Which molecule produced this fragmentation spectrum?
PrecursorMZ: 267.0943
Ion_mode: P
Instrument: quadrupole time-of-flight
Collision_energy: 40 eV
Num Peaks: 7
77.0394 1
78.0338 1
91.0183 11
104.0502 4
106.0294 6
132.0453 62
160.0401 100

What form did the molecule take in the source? [M+H]+
Molecular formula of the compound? C13H12F2N2O2
Any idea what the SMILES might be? C1(F)CN(C(=O)c2cccc3oc(C)nc23)CC1F
